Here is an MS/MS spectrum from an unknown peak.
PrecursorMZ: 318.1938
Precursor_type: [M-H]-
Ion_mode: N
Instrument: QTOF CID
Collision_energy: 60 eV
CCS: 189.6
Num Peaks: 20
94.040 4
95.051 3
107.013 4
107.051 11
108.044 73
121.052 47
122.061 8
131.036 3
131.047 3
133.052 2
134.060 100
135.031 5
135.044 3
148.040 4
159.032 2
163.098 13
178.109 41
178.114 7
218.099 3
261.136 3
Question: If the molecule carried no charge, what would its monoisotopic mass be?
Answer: 319.2008
Question: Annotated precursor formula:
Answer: C16H24N5O2-
Question: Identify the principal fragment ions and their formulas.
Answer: 261.136 C13H17N4O2-; 178.109 C8H12N5-; 163.098 C8H11N4-; 135.031 C5H3N4O-; 122.061 C7H8NO-; 121.052 C5H5N4-; 107.051 C7H7O-; 94.040 C4H4N3-
Question: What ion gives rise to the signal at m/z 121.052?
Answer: C5H5N4-
Question: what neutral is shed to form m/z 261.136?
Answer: C3H7N
Question: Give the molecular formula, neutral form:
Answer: C16H25N5O2
Question: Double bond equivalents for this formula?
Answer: 7
Question: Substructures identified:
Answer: amide, secondary amine, aniline nitrogen, piperazine, pyrimidine
Question: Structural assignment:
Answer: CC1CC(CC(=O)Nc2cnc(N3CCNCC3)nc2)C(C)O1
